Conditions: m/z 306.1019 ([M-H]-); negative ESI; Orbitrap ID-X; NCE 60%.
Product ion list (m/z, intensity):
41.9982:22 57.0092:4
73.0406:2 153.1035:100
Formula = C15H18ClN3O2
Diagnostic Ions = 41.9982 = cyanate
Class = N-phenylureas
Smiles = O=C(NNC(=O)C1C2CCCCC21)Nc1ccc(Cl)cc1
